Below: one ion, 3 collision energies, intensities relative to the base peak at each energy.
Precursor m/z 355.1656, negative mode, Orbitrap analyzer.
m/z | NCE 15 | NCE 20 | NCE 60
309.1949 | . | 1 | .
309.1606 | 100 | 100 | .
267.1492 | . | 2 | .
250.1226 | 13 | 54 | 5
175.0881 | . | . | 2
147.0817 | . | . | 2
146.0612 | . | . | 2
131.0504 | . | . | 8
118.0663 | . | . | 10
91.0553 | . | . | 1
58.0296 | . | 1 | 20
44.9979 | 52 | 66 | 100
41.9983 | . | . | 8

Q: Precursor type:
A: [M+HCOO]-
Q: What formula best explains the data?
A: C19H22N2O2
Q: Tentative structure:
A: CC(=O)NC(Cc1ccccc1)C(=O)NC(C)c1ccccc1
